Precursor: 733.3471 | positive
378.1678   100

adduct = [2M+Na]+
formula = C21H25NO4
precursor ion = C42H50N2NaO8+
instrument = Bruker timsTOF Pro 2
collision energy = 20/40/60 eV combined
ccs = 261.5
